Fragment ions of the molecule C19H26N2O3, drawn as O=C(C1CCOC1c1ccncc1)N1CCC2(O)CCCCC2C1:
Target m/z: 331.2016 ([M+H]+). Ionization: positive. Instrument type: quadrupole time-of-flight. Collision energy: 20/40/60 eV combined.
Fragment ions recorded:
(79.0412 3%)
(80.0491 6%)
(108.0441 3%)
(109.1015 4%)
(120.0444 6%)
(120.0812 5%)
(122.0605 3%)
(138.1281 30%)
(146.0603 4%)
(148.0396 27%)
(148.0761 57%)
(164.1075 6%)
(166.1231 4%)
(176.0705 3%)
(313.1909 13%)
(331.2020 100%)
CCS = 185.0
